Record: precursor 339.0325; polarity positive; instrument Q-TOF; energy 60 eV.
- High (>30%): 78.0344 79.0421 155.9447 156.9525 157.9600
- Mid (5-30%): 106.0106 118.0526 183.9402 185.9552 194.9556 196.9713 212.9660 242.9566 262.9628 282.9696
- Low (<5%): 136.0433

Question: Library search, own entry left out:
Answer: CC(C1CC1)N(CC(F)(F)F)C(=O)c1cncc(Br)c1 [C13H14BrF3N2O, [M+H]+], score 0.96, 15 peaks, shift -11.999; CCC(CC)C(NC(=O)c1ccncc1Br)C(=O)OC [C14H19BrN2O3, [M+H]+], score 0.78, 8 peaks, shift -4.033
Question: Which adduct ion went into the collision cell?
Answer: [M+H]+
Question: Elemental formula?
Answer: C12H14BrF3N2O
Question: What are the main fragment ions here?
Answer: 282.9696 C8H7BrF3N2O+, 196.9713 C7H6BrN2+, 185.9552 C6H5BrNO+, 157.9600 C5H5BrN+, 156.9525 C5H4BrN+, 155.9447 C5H3BrN+, 79.0421 C5H5N+, 78.0344 C5H4N+
Question: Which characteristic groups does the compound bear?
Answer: amide, pyridine, trifluoromethyl, aryl bromide
Question: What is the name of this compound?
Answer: 5-bromo-N-tert-butyl-N-(2,2,2-trifluoroethyl)pyridine-3-carboxamide
Question: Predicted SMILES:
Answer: CC(C)(C)N(CC(F)(F)F)C(=O)c1cncc(Br)c1
